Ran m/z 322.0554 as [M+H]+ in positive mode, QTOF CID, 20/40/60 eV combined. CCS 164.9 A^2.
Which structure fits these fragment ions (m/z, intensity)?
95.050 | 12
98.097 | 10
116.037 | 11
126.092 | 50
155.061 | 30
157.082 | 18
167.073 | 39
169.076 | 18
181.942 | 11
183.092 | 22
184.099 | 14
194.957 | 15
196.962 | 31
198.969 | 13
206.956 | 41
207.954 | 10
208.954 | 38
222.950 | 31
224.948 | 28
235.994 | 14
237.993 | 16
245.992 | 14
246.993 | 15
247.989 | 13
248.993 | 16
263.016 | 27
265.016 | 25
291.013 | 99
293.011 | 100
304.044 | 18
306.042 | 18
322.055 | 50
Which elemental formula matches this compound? C14H16BrN3O
What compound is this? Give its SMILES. c1(Br)ccc(NC2CCCC2C(=O)NC)c(C#N)c1
